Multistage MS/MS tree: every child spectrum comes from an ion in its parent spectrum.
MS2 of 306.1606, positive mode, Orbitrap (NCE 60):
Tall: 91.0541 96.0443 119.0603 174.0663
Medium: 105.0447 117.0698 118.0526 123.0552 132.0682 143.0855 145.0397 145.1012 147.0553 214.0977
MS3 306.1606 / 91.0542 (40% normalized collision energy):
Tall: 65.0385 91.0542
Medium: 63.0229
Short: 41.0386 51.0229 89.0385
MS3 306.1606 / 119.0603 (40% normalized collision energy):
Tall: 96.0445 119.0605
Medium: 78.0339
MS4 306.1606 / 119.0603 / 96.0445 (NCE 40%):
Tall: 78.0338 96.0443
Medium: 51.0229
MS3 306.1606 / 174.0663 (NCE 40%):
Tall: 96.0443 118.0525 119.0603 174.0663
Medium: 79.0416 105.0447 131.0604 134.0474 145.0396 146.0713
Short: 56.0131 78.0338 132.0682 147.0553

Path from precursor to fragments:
C19H20N3O+, minus C12H13N3O gives C7H7+
C19H20N3O+, minus C12H13NO gives C7H7N2+
C19H20N3O+, minus C10H12 gives C9H8N3O+
- Name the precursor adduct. [M+H]+
- Determine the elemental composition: C19H19N3O
- Give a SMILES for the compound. O=C(c1cnc2ccccn12)N1CCC(Cc2ccccc2)C1
